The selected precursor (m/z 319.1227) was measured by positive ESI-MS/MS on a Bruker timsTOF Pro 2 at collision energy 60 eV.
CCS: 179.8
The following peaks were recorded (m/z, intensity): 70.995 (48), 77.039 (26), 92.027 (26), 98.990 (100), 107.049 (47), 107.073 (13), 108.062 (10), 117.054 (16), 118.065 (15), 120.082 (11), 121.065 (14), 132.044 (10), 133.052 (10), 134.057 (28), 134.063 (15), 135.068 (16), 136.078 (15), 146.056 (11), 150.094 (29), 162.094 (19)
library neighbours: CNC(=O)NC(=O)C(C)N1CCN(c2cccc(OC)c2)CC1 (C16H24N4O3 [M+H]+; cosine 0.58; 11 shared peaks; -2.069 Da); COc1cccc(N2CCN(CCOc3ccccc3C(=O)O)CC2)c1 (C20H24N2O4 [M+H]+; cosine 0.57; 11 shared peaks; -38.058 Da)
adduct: [M+H]+
candidate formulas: C16H24Cl2O2 (+0.3 ppm), C11H21ClF2N2O4 (-1.2 ppm), C15H18N4O2S (+1.2 ppm), C9H18ClF3N6O (-9.0 ppm); 58 CHNOPSFCl formulas within 10 ppm
formula: C15H18N4O2S
smiles: COc1cccc(N2CCN(C(=O)c3snnc3C)CC2)c1
